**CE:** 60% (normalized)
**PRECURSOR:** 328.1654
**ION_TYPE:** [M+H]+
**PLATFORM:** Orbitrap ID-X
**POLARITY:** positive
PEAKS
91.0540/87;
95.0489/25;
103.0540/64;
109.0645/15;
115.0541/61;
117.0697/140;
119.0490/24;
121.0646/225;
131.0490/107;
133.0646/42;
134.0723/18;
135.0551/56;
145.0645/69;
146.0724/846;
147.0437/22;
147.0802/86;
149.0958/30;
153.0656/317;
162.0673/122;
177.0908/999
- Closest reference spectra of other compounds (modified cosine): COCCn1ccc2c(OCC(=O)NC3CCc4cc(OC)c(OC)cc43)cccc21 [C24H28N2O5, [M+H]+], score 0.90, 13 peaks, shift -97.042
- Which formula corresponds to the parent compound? C18H21N3O3
- Fragmentation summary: 177.0908 C11H13O2+, 121.0646 C8H9O+, 117.0697 C9H9+
- Can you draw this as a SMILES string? COc1cc2c(cc1OC)C(NC(=O)c1n[nH]c3c1CCC3)CC2
- Which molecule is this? N-(5,6-dimethoxy-2,3-dihydro-1H-inden-1-yl)-1,4,5,6-tetrahydrocyclopenta[c]pyrazole-3-carboxamide
